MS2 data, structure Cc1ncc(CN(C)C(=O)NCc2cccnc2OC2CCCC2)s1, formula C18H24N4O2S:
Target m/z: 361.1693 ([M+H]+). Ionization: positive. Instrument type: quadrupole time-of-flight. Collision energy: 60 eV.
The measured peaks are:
108.045:100.0 C6H6NO+; 112.022:75.8 C5H6NS+; 100.022:58.9 C4H6NS+; 80.050:34.8 C5H6N+; 70.996:16.7; 129.049:8.6 C5H9N2S+; 83.062:3.6 C4H7N2+; 143.066:3.4 C6H11N2S+
